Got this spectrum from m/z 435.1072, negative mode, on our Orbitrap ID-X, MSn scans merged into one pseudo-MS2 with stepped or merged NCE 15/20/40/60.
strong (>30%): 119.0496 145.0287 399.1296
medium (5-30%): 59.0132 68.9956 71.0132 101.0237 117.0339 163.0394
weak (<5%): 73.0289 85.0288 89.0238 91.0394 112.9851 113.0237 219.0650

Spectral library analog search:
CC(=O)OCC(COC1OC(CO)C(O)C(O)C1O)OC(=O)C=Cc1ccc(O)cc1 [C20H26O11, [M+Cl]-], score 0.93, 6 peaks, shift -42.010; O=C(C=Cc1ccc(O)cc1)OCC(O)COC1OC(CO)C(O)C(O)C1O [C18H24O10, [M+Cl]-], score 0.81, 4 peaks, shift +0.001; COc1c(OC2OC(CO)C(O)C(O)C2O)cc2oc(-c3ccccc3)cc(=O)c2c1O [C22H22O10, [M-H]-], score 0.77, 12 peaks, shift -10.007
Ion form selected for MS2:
[M+Cl]-
Which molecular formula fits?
C18H24O10
Annotated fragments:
163.0394 C9H7O3-; 145.0287 C9H5O2-; 119.0496 C8H7O-; 117.0339 C8H5O-; 101.0237 C4H5O3-; 89.0238 C3H5O3-; 71.0132 C3H3O2-; 59.0132 C2H3O2-
Any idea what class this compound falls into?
Glycerolipids
Connectivity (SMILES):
C1(O)C(CO)OC(OCC(CO)OC(=O)C=Cc2ccc(O)cc2)C(O)C1O
Identify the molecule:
Regaloside H
